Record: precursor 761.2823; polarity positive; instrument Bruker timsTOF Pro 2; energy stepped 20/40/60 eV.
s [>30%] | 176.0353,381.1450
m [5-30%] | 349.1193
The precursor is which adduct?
[2M+H]+
Which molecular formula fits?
C21H20N2O5
Rings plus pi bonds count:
13
Enter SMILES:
COC(=O)C1CN(C(=O)c2cccc3c2oc(=O)n3C)CC1c1ccccc1
